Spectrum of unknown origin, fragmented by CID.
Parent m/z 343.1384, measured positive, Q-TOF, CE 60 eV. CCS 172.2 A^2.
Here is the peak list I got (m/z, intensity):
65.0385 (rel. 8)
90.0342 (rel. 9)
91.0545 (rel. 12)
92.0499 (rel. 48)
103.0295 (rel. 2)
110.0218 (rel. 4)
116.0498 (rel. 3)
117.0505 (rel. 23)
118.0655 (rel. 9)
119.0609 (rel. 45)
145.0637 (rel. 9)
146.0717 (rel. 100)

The [M+H]+ assignment implies a neutral mass of 343.1384 - 1.0073 = 342.1311 Da.
Accurate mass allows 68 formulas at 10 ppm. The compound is C15H17F3N4O2 (+2.2 ppm, 8 rings plus double bonds).
Reading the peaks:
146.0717 C8H8N3+, loss of C7H10F3NO2
110.0218 C3H3F3N+, loss of C12H15N3O2
92.0499 C6H6N+, loss of C9H12F3N3O2
Fragments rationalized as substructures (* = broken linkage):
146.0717 *Cn1ncc2cc(C)cnc21
This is 2-{5-methyl-1H-pyrazolo[3,4-b]pyridin-1-yl}-N-(oxolan-3-yl)-N-(2,2,2-trifluoroethyl)acetamide (C15H17F3N4O2): Cc1cnc2c(cnn2CC(=O)N(CC(F)(F)F)C2CCOC2)c1
